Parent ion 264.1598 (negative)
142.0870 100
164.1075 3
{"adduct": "[M-H]-", "formula": "C15H23NO3", "smiles": "CC1CCC(C(=O)O)CN1C(=O)CC1=CCCCC1", "instrument": "Bruker timsTOF Pro 2", "collision_energy": "40 eV", "ccs": "178.5"}
